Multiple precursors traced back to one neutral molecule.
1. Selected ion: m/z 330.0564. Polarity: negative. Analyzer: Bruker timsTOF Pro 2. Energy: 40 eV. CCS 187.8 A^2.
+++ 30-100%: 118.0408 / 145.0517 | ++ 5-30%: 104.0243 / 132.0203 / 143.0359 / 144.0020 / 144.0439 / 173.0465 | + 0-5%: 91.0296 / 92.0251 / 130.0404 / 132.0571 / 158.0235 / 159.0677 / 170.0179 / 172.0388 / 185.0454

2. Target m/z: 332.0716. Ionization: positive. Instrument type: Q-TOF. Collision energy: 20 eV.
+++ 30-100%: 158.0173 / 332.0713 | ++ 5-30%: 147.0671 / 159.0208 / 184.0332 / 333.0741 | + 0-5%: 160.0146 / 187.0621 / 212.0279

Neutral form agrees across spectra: 331.0637 from 330.0564 as [M-H]-; 331.0643 from 332.0716 as [M+H]+.
Question: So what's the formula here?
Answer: C15H11ClFN5O
Question: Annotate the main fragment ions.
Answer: from the [M+H]+ precursor, 212.0279 C10H8ClFNO+; 184.0332 C9H8ClFN+; 158.0173 C7H6ClFN+
Question: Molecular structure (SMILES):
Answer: N#Cc1cnc(NC2CCN(c3ccc(Cl)c(F)c3)C2=O)cn1
